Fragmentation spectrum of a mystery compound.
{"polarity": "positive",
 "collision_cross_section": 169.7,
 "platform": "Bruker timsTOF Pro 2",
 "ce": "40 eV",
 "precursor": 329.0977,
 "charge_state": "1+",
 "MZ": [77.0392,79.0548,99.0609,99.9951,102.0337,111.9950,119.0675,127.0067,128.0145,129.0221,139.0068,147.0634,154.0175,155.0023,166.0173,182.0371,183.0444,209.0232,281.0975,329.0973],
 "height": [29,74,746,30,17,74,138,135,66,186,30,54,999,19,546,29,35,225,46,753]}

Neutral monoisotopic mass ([M+H]+): 329.0977 - 1.0073 = 328.0904 Da
Formula: C14H15ClF2N4O, +0.5 ppm, RDBE 8 (one of 79 candidates at 10 ppm).
With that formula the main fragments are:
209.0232 C8H6ClN4O+, loss of C6H10F2
147.0634 C7H9F2O+, loss of C7H7ClN4
119.0675 C6H9F2+, loss of C8H7ClN4O
99.0609 C6H8F+, loss of C8H8ClFN4O
79.0548 C6H7+, loss of C8H9ClF2N4O
Bond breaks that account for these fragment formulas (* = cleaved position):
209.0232 *C(=O)NCc1nnc2c(Cl)cccn12
147.0634 *C(=O)C1(C(F)F)CCCC1
119.0675 *C1(C(F)F)CCCC1
The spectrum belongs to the C14H15ClF2N4O compound c1ccc(Cl)c2nnc(CNC(=O)C3(C(F)F)CCCC3)n12.
